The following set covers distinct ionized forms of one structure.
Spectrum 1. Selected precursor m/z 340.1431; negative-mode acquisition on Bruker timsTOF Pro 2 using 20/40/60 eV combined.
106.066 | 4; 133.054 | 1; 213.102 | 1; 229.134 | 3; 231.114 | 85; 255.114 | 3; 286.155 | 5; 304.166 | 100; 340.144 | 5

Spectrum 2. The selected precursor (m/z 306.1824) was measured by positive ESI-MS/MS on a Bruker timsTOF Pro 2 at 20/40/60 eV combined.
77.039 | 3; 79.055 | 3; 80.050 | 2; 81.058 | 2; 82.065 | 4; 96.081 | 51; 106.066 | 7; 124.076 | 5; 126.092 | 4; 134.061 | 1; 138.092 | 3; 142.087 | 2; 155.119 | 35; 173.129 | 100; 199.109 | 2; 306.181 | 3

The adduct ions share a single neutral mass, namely 305.1737 from 340.1431 as [M+Cl]-; 305.1751 from 306.1824 as [M+H]+.
Formula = C16H23N3O3
Fragments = from the [M+H]+ precursor, 173.129 C8H17N2O2+; 155.119 C8H15N2O+; 124.076 C7H10NO+; 106.066 C7H8N+; 96.081 C6H10N+
Smiles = CNC(=O)CC1(O)CCCN(C(=O)c2[nH]ccc2C2CC2)C1
